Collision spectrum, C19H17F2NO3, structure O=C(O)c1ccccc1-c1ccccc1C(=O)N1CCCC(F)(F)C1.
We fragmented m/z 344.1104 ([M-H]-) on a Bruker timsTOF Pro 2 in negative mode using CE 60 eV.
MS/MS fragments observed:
#	mz	Rel. Int.
1	80.0497	11
2	96.0240	100
3	153.0693	8
4	179.0492	38
5	179.0534	48
6	181.0693	9
Collision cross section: 175.3
